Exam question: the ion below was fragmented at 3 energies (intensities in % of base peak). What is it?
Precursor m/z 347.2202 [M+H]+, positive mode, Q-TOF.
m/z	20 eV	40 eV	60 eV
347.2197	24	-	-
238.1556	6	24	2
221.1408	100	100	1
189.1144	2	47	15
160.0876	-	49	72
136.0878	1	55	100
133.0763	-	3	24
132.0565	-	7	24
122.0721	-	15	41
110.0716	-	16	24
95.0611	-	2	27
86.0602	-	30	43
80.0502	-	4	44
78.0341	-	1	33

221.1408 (C11H17N4O+) is most intense at low collision energy but is overtaken by 136.0878 (C7H10N3+) at high collision energy.
Question: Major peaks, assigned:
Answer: 238.1556 C12H20N3O2+; 221.1408 C11H17N4O+; 189.1144 C10H13N4+; 160.0876 C9H10N3+; 136.0878 C7H10N3+; 133.0763 C8H9N2+; 132.0565 C7H6N3+; 122.0721 C6H8N3+
Question: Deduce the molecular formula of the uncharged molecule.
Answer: C17H26N6O2
Question: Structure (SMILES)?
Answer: COC1CC(c2nc(C3CC3)n[nH]2)N(Cc2noc(C(C)(C)C)n2)C1
